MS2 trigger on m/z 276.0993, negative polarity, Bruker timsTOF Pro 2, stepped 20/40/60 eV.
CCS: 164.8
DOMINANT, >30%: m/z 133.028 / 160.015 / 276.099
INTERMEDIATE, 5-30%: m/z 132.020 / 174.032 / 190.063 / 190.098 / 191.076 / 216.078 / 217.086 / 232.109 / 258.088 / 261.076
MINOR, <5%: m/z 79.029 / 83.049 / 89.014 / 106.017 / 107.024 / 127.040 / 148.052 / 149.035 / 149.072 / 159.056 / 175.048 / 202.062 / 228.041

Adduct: [M-H]-
Formula: C13H15N3O4
Neutral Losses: C2H4O2 (acetic acid) to 216.078
Smiles: C(=O)(CC(C)CC(=O)O)Nc1cnc2onc(C)c2c1
